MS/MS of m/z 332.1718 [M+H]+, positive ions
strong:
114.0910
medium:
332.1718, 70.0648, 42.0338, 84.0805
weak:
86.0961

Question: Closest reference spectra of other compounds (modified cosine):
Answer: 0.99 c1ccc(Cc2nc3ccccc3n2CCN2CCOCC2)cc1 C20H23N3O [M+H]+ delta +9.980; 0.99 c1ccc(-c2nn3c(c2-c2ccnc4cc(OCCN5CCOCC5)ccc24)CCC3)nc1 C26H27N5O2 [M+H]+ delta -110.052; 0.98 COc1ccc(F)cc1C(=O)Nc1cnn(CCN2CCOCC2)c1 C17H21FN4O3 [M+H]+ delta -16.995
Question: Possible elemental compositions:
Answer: C15H29Cl2F2N (0.0 ppm), C16H21N5O3 (+0.3 ppm), C12H26FNO8 (+0.8 ppm), C13H25ClF3N3O (+2.1 ppm), C13H27F2NO4S (+4.9 ppm); 19 CHNOPSFCl formulas within 5 ppm
Question: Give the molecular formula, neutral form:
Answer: C16H21N5O3
Question: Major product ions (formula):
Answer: 114.0910 C6H12NO+; 84.0805 C5H10N+; 70.0648 C4H8N+; 42.0338 C2H4N+
Question: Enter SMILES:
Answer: O=C(Nc1cnn(CCN2CCOCC2)c1)c1cc(C2CC2)on1
Question: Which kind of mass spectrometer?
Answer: Orbitrap ID-X, MSn scans merged into one pseudo-MS2
Question: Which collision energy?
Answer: NCE 20/30/40/60 merged
